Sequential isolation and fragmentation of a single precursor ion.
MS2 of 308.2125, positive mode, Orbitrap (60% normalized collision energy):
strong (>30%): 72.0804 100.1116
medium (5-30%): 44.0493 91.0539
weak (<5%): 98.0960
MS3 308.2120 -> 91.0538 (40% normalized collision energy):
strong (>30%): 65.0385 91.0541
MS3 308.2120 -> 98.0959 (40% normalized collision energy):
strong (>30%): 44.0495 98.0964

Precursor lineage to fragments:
C20H26N3+ -(C13H19N3)-> C7H7+
C20H26N3+ -(C14H14N2)-> C6H12N+
1. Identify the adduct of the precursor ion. [M+H]+
2. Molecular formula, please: C20H25N3
3. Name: RL4C6UA9R2
4. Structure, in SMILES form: CCN(CC)CCn1c(Cc2ccccc2)nc2ccccc21
